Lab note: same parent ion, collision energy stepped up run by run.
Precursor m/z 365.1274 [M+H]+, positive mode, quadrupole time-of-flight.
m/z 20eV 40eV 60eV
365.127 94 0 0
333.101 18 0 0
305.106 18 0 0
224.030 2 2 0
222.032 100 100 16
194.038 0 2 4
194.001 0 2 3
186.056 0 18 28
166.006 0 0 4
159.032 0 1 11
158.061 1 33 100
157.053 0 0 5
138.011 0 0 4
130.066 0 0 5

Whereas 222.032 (C11H9ClNO2+) is the most intense fragment under gentle conditions, 158.061 (C10H8NO+) prevails under harsh ones.
- Annotate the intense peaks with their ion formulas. 333.101 C17H18ClN2O3+; 305.106 C16H18ClN2O2+; 222.032 C11H9ClNO2+; 186.056 C11H8NO2+; 158.061 C10H8NO+
- Molecular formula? C18H21ClN2O4
- Structural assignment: COC(=O)C1CCN(C(=O)c2ccc(Cl)c(N3CCCC3=O)c2)CC1
- Title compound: methyl 1-[4-chloro-3-(2-oxopyrrolidin-1-yl)benzoyl]piperidine-4-carboxylate
